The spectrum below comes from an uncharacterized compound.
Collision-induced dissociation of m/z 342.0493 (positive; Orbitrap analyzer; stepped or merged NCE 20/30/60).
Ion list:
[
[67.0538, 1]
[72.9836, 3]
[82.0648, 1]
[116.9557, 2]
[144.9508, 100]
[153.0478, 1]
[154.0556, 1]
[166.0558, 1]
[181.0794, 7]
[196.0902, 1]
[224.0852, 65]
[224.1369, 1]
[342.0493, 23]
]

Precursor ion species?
[M+H]+
Exact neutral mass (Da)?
341.0423
Precursor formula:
C14H17ClN3OS2+
Q: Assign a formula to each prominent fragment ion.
224.0852 C10H14N3OS+, 181.0794 C9H13N2S+, 144.9508 C5H2ClOS+
Give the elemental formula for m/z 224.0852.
C10H14N3OS+
To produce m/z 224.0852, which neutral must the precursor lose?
C4H3ClS
Formula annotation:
C14H16ClN3OS2
From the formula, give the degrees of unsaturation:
8
Functional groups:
amide; piperidine; thiophene; aryl chloride
Tentative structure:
N1(C(=O)c2ccc(Cl)s2)CCC(c2nnc(CC)s2)CC1
